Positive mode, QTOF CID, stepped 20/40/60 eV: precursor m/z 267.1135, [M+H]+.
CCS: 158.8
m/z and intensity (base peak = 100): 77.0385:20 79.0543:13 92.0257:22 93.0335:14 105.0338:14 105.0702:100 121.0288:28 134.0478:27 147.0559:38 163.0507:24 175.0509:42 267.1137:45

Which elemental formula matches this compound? C16H14N2O2
Write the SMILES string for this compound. c1nnc(-c2cccc(OCc3ccccc3C)c2)o1
